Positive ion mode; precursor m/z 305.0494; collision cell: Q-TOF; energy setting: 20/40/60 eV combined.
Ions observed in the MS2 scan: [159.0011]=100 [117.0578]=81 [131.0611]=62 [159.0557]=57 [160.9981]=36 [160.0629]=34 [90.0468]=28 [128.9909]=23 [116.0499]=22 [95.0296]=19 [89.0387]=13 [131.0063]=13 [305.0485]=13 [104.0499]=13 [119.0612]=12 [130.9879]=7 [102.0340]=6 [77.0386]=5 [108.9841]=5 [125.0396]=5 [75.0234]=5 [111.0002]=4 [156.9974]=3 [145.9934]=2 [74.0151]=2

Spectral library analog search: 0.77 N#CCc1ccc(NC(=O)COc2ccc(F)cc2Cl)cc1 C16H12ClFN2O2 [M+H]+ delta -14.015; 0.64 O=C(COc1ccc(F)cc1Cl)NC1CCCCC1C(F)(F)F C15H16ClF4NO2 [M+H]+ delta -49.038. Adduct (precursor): [M+H]+. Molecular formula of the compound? C15H10ClFN2O2. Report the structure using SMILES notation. N#Cc1ccc(NC(=O)COc2ccc(F)cc2Cl)cc1.
